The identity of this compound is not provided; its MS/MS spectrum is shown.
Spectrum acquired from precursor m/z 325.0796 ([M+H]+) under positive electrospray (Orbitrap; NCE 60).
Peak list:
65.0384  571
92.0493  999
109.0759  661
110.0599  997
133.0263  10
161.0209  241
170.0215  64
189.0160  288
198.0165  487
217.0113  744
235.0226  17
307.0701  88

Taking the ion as [M+H]+, the neutral mass is 325.0796 - 1.0073 = 324.0723 Da.
45 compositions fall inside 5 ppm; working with C15H11F3N2O3 (+0.5 ppm; RDBE 10).
Which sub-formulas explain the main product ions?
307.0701 C15H10F3N2O2+, loss of water (H2O)
217.0113 C9H4F3O3+, loss of C6H8N2
198.0165 C9H3F3NO+, loss of C6H9NO2
189.0160 C8H4F3O2+, loss of C7H8N2O
170.0215 C8H3F3N+, loss of C7H9NO3
161.0209 C7H4F3O+, loss of C8H8N2O2
109.0759 C6H9N2+, loss of C9H3F3O3
92.0493 C6H6N+, loss of C9H6F3NO3
Putative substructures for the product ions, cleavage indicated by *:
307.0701 *C(=O)c1cc(C(F)(F)F)ccc1C(=O)Nc1cccc(C)n1
217.0113 *C(=O)c1ccc(C(F)(F)F)cc1C(=O)O
189.0160 *c1ccc(C(F)(F)F)cc1C(=O)O
109.0759 *Nc1cccc(C)n1
So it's Cc1cccc(NC(=O)c2ccc(C(F)(F)F)cc2C(=O)O)n1, which fits C15H11F3N2O3.
